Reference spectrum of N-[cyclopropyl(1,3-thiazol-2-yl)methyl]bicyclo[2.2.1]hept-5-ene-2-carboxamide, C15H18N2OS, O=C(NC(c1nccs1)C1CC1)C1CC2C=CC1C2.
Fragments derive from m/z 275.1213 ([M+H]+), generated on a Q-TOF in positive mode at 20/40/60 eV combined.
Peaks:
(77.039 10) <C6H5+>; (91.055 8) <C7H7+>; (93.071 18) <C7H9+>; (123.015 31) <C6H5NS+>; (136.022 25) <C7H6NS+>; (138.038 100) <C7H8NS+>; (209.075 44) <C10H13N2OS+>; (275.121 10) <C15H19N2OS+>
Ion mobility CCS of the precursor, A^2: 161.6
